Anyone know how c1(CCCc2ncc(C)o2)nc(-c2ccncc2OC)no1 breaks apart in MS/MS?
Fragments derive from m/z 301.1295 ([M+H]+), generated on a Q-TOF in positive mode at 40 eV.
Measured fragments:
peak_mz | 82.0656 | 93.0450 | 96.0446 | 110.0605 | 111.0683 | 120.0447 | 121.0405 | 124.0762 | 135.0537 | 136.0517 | 150.0668 | 151.0507 | 204.0771
Abund | 5 | 2 | 2 | 3 | 2 | 15 | 13 | 100 | 7 | 5 | 3 | 21 | 9
Collision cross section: 177.2
